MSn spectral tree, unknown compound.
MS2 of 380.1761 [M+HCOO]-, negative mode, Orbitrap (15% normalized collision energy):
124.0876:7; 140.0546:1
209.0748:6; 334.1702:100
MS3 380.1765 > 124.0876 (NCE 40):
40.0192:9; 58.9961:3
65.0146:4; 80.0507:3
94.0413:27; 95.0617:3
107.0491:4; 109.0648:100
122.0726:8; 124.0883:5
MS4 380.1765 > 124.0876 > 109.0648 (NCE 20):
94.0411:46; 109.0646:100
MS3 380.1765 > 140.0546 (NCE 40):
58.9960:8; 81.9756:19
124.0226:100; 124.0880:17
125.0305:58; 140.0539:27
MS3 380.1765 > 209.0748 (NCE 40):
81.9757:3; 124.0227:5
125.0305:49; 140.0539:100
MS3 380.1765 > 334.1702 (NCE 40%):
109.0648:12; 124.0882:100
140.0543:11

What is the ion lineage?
C17H26N5O3S- -(C11H16N2O3S)-> C6H10N3- -(CH3)-> C5H7N3-
C17H26N5O3S- -(C10H16N4O3)-> C7H10NS-
C17H26N5O3S- -(C7H13N3O2)-> C10H13N2OS-
C17H26N5O3S- -(CH2O2)-> C16H24N5OS-
FORMULA	C16H25N5OS
SMILES	CCc1cc(NC(=O)NC(C)c2nc(C(C)(C)C)cs2)n(C)n1
NAME	1-[1-(4-tert-butyl-1,3-thiazol-2-yl)ethyl]-3-(3-ethyl-1-methyl-1H-pyrazol-5-yl)urea
